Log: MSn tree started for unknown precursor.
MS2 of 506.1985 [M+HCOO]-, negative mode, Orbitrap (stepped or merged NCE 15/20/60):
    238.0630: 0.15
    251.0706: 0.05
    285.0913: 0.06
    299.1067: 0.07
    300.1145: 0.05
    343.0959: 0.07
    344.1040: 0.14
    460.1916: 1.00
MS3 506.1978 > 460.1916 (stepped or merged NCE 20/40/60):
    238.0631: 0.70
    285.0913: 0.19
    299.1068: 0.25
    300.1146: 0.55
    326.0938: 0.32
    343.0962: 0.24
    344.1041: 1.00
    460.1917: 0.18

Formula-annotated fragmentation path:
C29H29FNO6- -(CH2O2)-> C28H27FNO4-
Formula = C28H28FNO4
Smiles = CC1=C(c2cccc(O)c2)C(c2ccc(OCCN3CC(CF)C3)cc2)Oc2ccc(O)cc21
